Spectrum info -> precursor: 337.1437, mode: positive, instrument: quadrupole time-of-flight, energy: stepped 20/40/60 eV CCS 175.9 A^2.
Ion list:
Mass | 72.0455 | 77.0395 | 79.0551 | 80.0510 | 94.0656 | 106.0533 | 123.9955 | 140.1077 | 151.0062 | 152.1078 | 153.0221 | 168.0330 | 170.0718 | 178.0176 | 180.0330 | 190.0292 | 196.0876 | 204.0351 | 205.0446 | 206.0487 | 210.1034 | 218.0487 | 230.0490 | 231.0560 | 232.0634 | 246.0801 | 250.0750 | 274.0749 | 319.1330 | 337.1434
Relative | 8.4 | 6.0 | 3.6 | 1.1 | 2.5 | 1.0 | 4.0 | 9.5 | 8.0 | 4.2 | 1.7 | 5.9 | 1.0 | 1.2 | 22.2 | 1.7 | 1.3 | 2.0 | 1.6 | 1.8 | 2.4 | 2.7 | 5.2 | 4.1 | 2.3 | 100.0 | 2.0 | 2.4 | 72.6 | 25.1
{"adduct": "[M+H]+", "formula": "C16H21ClN4O2", "name": "2-[1-(3-chloro-5-cyano-6-methylpyridin-2-yl)-3-hydroxypiperidin-3-yl]-N,N-dimethylacetamide", "smiles": "Cc1nc(N2CCCC(O)(CC(=O)N(C)C)C2)c(Cl)cc1C#N"}
